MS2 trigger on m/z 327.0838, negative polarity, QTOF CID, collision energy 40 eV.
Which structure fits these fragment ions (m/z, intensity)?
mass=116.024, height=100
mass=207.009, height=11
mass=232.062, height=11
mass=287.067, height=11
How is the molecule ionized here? [M-H]-. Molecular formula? C14H15ClF2N4O. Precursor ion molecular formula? C14H14ClF2N4O-. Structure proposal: O=C(NCc1nnc2c(Cl)cccn12)C1(C(F)F)CCCC1.
